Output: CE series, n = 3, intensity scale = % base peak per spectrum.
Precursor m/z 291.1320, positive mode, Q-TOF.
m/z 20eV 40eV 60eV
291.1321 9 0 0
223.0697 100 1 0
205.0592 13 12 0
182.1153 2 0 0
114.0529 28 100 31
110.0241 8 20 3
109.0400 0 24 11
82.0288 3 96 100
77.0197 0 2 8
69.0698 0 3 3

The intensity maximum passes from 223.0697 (C8H10F3N2O2+) at low energy to 82.0288 (C4H4NO+) at high energy.
- Precursor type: [M+H]+
- Formula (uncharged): C13H17F3N2O2
- Molecular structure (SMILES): O=C(Cc1ccon1)N(CCC(F)(F)F)C1CCCC1
